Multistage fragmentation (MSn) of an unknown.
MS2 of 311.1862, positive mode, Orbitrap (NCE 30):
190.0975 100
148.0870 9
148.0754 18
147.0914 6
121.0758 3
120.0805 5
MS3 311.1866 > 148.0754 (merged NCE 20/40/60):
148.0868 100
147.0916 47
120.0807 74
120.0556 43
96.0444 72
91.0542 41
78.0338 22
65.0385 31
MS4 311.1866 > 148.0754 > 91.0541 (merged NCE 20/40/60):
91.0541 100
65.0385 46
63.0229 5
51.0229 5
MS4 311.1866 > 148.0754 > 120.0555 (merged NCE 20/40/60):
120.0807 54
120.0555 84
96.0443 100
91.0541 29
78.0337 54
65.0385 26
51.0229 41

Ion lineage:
C18H23N4O+ -(C9H13N3)-> C9H10NO+ -(C2H3NO)-> C7H7+
Q: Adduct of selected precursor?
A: [M+H]+
Q: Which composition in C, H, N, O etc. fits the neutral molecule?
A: C18H22N4O
Q: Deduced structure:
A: Cc1ccc(N(C)C(=O)N2CCN(c3ccccn3)CC2)cc1
